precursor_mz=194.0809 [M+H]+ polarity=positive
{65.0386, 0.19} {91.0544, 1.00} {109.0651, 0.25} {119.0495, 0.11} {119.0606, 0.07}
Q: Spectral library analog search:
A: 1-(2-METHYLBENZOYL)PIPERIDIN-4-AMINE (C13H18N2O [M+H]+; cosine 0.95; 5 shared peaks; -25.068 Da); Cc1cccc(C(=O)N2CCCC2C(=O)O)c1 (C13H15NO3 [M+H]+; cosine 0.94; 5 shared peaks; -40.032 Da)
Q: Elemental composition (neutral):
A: C10H11NO3
Q: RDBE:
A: 6
Q: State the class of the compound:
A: Carboxylic acids and derivatives
Q: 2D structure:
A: Cc1cccc(C(=O)NCC(=O)O)c1
Q: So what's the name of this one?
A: 3-Methylhippuric acid
Q: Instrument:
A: Orbitrap ID-X
Q: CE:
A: 60% (normalized)
